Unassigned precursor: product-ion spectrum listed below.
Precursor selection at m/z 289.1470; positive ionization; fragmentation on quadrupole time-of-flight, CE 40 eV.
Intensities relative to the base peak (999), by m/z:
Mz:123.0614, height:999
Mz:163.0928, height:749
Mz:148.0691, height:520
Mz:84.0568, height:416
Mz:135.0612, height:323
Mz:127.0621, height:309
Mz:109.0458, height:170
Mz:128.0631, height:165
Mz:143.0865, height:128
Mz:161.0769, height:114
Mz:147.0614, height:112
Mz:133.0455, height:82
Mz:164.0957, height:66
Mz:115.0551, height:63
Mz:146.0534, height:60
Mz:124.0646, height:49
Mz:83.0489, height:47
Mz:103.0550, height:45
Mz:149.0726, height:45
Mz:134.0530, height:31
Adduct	[M+H]+
Formula	C15H17FN4O
Smiles	Cc1cc(C(NC(=O)c2cnnn2C)C2CC2)ccc1F
